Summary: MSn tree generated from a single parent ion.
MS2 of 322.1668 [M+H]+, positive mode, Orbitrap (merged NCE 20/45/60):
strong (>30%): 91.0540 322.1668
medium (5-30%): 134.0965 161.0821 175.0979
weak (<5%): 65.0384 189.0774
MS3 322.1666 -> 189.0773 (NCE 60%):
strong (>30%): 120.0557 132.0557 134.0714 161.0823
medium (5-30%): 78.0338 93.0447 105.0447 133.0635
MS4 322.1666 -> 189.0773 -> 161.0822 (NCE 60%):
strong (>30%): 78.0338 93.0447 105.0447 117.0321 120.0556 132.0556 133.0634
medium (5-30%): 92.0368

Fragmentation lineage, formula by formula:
C18H20N5O+ -(C9H11N)-> C9H9N4O+ -(CO)-> C8H9N4+
formula: C18H19N5O
smiles: Cn1c(N2CCN(Cc3ccccc3)C(=O)C2)nc2cccnc21
